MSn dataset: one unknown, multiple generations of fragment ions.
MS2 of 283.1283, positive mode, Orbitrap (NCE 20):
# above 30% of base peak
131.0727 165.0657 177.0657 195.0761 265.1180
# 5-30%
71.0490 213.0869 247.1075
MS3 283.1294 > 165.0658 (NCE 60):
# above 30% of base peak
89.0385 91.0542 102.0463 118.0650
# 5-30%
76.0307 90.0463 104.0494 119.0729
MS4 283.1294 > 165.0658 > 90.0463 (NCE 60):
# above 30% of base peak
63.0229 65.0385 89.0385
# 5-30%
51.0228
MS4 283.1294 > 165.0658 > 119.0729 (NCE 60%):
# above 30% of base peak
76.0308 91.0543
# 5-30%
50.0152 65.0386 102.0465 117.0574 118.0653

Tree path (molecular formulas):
C13H19N2O5+ -(C5H10O3)-> C8H9N2O2+ -(CH3N2O2)-> C7H6+
C13H19N2O5+ -(C5H10O3)-> C8H9N2O2+ -(NO2)-> C8H9N+
Which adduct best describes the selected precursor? [M+H]+. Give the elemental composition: C13H18N2O5. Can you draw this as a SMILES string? CC(C)C(=O)NC(CO)C(O)c1ccc([N+](=O)[O-])cc1. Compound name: Corynecin III.
